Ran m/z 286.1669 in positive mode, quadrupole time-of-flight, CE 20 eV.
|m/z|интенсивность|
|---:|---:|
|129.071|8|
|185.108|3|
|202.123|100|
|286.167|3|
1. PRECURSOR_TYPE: [M+H]+
2. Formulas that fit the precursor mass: C15H19N5O (+2.3 ppm), C9H21F2N5O3 (-5.7 ppm), C12H25F2NO2S (+7.8 ppm), C11H25ClFN3O2 (-8.1 ppm); 14 CHNOPSFCl formulas within 10 ppm
3. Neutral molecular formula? C15H19N5O
4. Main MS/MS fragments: 202.123 C13H16NO+; 129.071 C10H9+
5. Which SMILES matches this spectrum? Cn1nnnc1CN1CCOC2(CCc3ccccc32)C1
